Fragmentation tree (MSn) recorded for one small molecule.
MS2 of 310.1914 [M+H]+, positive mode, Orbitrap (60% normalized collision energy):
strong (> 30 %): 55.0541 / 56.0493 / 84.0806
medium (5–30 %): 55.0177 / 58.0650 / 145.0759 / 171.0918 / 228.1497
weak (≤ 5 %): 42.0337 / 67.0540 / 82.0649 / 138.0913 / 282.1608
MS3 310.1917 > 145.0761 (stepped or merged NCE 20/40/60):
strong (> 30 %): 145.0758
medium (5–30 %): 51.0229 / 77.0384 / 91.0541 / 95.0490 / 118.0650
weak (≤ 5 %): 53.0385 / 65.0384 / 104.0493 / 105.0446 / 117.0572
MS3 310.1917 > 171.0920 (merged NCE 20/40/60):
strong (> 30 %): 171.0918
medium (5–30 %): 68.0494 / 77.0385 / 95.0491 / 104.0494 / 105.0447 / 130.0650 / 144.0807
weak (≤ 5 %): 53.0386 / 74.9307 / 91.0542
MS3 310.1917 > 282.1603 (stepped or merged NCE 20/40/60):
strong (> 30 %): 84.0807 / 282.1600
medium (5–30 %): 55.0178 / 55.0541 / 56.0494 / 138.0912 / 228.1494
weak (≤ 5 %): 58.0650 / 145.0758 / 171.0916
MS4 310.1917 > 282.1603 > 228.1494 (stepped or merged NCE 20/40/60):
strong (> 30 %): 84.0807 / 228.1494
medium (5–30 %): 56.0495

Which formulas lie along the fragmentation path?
C19H24N3O+ -(C10H15NO)-> C9H9N2+
C19H24N3O+ -(C8H13NO)-> C11H11N2+
C19H24N3O+ -(C2H4)-> C17H20N3O+ -(C3H2O)-> C14H18N3+
Based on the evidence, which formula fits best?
C19H23N3O
Library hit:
1-CYCLOBUTANECARBONYL-4-(1-PHENYL-1H-PYRAZOL-4-YL)PIPERIDINE
Resolved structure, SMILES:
O=C(C1CCC1)N1CCC(c2cnn(-c3ccccc3)c2)CC1
